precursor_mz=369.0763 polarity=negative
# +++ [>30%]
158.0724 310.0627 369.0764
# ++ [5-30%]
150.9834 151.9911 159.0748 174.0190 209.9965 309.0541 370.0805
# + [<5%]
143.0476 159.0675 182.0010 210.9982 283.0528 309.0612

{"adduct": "[M-H]-", "neutral_mass": "370.0833", "formula": "C18H15ClN4O3", "groups": "ester, amide, methoxy, benzene ring, pyridine, pyrazole, aryl chloride", "smiles": "COC(=O)c1ccc(NC(=O)c2cncc(-c3cnn(C)c3)c2)cc1Cl", "instrument": "Bruker timsTOF Pro 2", "collision_energy": "40 eV", "ccs": "195.7"}
